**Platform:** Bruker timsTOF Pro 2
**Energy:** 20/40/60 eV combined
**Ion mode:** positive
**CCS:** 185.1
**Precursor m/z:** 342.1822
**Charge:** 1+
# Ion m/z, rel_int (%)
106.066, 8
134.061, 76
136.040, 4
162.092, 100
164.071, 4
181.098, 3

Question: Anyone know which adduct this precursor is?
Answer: [M+H]+
Question: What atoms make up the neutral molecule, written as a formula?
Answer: C19H23N3O3
Question: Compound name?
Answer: 2-ethoxy-6-methyl-N-[(2R,3S)-2-(pyridin-4-yl)oxan-3-yl]pyridine-3-carboxamide
Question: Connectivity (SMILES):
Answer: CCOc1nc(C)ccc1C(=O)NC1CCCOC1c1ccncc1
